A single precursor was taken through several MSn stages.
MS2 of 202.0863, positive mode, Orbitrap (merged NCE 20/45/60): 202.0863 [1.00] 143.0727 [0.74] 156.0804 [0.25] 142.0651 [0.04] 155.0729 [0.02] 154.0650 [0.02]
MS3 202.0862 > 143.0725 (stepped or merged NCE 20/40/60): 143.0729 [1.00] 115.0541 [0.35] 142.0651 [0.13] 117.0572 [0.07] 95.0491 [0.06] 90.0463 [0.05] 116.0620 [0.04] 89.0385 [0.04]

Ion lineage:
C12H12NO2+ -(C2H3O2)-> C10H9N+
Adduct: [M+H]+
Formula: C12H11NO2
Smiles: O=C(O)CCc1ccnc2ccccc12
Name: 4-quinolinepropanoic acid
